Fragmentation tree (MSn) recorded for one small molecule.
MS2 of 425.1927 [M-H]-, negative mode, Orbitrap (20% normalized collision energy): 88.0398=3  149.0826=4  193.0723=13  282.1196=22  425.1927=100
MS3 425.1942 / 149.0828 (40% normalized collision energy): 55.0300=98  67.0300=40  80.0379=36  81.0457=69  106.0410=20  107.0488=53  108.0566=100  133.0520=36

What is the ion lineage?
C21H25N6O4-, minus C14H16N2O4 gives C7H9N4-
Q: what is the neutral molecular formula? C21H26N6O4. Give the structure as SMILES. Cc1[nH]c2ccccc2c1CC(NC(=O)C(N)Cc1cnc[nH]1)C(=O)NC(C)C(=O)O. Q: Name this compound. His-[D-2-ME-Trp]-Ala.
